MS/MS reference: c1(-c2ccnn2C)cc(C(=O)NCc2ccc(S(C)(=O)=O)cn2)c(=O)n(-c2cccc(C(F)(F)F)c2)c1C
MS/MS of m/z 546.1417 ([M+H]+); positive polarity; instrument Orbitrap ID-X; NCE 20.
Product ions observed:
546.1418 100 C25H23F3N5O4S+
378.1062 89
360.0959 19 C18H13F3N3O2+
378.0504 3
